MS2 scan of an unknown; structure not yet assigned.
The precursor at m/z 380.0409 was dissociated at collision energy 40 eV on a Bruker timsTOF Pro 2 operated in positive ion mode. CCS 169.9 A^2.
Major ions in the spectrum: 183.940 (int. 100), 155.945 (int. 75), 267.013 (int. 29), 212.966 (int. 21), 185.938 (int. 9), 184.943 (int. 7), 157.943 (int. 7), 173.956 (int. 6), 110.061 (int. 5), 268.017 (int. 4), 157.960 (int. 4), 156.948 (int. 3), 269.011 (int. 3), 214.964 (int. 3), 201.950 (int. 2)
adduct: [M+H]+
fragments: 267.013 C11H12BrN2O+; 212.966 C7H6BrN2O+; 183.940 C6H3BrNO+; 157.960 C5H5BrN+; 155.945 C5H3BrN+
formula: C16H15BrFN3O2
groups: amide, pyridine, piperidine, aryl fluoride, aryl bromide
smiles: O=C(c1ncccc1Br)N1CCCC(Oc2ncccc2F)C1
